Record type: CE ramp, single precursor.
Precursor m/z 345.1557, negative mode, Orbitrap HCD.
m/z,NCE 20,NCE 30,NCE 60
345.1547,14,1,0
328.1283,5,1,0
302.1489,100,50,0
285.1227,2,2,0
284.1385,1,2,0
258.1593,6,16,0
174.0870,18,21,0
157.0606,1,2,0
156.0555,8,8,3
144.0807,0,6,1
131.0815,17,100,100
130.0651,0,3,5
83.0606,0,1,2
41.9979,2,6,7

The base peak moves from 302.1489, C16H20N3O3-, at the lowest energy to 131.0815, C5H11N2O2-, at the highest.
How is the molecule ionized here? [M-H]-
Top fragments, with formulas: 302.1489 C16H20N3O3-; 258.1593 C15H20N3O-; 174.0870 C6H12N3O3-; 131.0815 C5H11N2O2-
Elemental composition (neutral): C17H22N4O4
What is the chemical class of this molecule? Organic acids and derivatives > Carboxylic acids and derivatives > Amino acids, peptides, and analogues
Elucidated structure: Cc1cccc2c1ccn2CC(=O)NC(CCCNC(N)=O)C(=O)O
